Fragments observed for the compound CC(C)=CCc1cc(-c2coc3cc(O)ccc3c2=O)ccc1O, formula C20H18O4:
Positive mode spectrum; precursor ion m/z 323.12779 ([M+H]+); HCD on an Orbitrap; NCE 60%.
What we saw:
over 30% at m/z 41.03865 [C3H5+], 69.06984 [C5H9+], 137.02345, 199.07567, 239.07077 [C15H11O3+], 255.06567 [C15H11O4+].
5 to 30% at m/z 55.01788, 91.05421 [C7H7+], 103.05429 [C8H7+], 131.04921, 153.06995, 155.08557, 165.07014, 171.08058, 181.06509, 183.08081, 211.07590 [C14H11O2+], 227.07082 [C14H11O3+], 237.05527 [C15H9O3+], 267.06564 [C16H11O4+].
